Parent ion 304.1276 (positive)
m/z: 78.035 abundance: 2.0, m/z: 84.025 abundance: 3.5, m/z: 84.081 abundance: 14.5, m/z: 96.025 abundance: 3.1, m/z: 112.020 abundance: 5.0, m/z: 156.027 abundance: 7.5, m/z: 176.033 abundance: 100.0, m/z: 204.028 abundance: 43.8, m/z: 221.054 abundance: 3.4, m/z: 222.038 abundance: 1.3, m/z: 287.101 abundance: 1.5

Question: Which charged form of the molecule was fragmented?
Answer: [M+H]+
Question: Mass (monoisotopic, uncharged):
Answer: 303.1195
Question: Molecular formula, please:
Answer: C13H16F3N3O2
Question: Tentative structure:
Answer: NC1CCN(C(=O)c2ncccc2OCC(F)(F)F)CC1
Question: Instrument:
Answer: Bruker timsTOF Pro 2
Question: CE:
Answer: 40 eV
Question: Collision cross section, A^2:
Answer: 163.5
